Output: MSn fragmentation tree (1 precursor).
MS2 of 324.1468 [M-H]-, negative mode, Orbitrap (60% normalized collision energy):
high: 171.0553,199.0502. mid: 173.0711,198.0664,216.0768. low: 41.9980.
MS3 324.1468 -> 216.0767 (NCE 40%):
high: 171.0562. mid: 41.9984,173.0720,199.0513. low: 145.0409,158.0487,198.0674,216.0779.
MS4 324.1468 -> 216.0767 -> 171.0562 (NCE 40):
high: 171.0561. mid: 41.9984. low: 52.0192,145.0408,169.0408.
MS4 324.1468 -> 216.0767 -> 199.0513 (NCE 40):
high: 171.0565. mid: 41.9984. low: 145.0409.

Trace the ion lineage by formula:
C17H18N5O2- -(C6H8N2)-> C11H10N3O2- -(CH3NO)-> C10H7N2O-
C17H18N5O2- -(C6H8N2)-> C11H10N3O2- -(H3N)-> C11H7N2O2-
Formula	C17H19N5O2
Smiles	Cc1n[nH]c(C)c1CNC(=O)CCc1nc(=O)c2ccccc2[nH]1
